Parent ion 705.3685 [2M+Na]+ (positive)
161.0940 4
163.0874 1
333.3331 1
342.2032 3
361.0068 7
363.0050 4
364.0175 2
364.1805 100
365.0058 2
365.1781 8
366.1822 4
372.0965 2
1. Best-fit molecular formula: C20H24FN3O
2. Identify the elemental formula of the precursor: C40H48F2N6NaO2+
3. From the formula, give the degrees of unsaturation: 10
4. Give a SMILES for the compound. O=C(c1[nH]nc2c1CC(C)CC2)N1CC(c2ccc(F)cc2)CC1C
5. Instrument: Bruker timsTOF Pro 2
6. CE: 20/40/60 eV combined
7. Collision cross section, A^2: 268.0
